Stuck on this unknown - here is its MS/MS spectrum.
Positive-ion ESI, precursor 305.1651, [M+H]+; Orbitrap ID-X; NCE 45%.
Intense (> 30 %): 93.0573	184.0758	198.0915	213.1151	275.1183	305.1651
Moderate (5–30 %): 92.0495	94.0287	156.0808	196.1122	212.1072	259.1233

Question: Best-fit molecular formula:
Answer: C20H20N2O
Question: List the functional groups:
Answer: ketone, pyridine
Question: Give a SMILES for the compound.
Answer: CCC1CC(=Cc2cccnc2)C(=O)C(=Cc2cccnc2)C1
